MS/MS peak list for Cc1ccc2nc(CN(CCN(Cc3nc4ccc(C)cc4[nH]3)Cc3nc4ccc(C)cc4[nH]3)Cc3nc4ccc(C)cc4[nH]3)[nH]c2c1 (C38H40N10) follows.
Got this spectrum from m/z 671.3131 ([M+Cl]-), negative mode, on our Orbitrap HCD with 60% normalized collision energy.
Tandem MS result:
347.1970 / 258, 203.1296 / 999, 201.1140 / 24, 160.0878 / 34, 145.0771 / 23
